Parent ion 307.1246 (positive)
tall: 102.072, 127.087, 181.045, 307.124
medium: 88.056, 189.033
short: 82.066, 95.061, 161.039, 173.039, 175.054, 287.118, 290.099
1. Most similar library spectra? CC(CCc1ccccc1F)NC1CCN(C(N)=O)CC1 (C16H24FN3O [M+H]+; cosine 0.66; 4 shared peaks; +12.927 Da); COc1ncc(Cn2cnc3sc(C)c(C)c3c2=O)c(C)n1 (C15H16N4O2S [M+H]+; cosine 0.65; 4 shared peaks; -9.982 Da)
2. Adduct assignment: [M+H]+
3. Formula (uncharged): C11H19FN4O3S
4. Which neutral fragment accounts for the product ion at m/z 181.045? C6H10N2O
5. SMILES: COCCn1cc(S(=O)(=O)NCC2CC(F)CN2)cn1
6. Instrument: Bruker timsTOF Pro 2
7. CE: 20 eV
8. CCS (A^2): 173.0
